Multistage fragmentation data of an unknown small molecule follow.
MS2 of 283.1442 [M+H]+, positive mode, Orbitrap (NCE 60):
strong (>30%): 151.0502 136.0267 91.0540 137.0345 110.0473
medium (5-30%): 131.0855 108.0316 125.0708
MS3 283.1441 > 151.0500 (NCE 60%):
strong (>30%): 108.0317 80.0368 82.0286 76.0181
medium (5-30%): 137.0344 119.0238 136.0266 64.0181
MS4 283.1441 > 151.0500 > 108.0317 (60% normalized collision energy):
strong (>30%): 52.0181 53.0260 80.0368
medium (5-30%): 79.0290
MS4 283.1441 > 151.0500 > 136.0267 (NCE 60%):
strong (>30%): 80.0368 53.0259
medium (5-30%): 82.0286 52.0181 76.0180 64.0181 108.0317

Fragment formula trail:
C17H19N2O2+ -(C10H12)-> C7H7N2O2+ -(C2H3O)-> C5H4N2O+
C17H19N2O2+ -(C10H12)-> C7H7N2O2+ -(CH3)-> C6H4N2O2+
Formula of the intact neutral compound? C17H18N2O2
What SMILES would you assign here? COc1ccc(NC(=O)C(c2ccccc2)C2CC2)cn1
